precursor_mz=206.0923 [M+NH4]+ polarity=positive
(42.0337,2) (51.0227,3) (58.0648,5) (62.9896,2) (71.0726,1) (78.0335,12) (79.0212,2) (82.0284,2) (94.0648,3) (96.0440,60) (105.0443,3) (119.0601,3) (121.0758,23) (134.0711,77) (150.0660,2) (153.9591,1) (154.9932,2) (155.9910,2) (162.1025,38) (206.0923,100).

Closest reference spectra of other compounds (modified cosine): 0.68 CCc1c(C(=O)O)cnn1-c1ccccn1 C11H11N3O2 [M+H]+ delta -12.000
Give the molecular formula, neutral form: C10H8N2O2
DBE: 8
Putative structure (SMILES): O=C(O)c1ccc(-c2cnc[nH]2)cc1
So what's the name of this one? 4-(1H-Imidazol-4-yl)benzoic Acid
Instrument: Orbitrap ID-X
Collision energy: NCE 20/45/60 merged
